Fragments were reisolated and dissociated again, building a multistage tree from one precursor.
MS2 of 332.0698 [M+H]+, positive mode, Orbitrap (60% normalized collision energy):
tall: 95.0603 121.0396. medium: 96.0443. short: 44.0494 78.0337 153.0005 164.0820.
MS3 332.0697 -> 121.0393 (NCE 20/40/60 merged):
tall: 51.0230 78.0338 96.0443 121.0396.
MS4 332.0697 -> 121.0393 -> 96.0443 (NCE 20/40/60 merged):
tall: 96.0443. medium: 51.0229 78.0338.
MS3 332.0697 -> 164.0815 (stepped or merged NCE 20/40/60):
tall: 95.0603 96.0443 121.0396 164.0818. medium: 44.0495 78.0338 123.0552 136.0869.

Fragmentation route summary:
C15H14N3O4S+ -(C9H9NO3S)-> C6H5N2O+
C15H14N3O4S+ -(C7H4O3S)-> C8H10N3O+
Determine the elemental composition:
C15H13N3O4S
Assigned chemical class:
Benzothiazines
What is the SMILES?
CN1C(C(=O)Nc2ccccn2)=C(O)c2ccccc2S1(=O)=O
Identified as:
piroxicam
